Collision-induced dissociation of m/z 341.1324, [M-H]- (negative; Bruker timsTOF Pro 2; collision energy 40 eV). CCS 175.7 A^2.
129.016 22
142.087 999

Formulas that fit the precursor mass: C16H20F2N2O4 (+1.6 ppm), C17H27O3PS (-6.4 ppm), C24H19FO (-6.8 ppm); 64 CHNOPSFCl formulas within 10 ppm
Which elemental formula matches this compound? C16H20F2N2O4
Moieties: carboxylic acid; urea; benzene ring; piperidine; aryl fluoride
Give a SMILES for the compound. CC1CN(C(=O)NCCOc2ccc(F)cc2F)CCC1C(=O)O
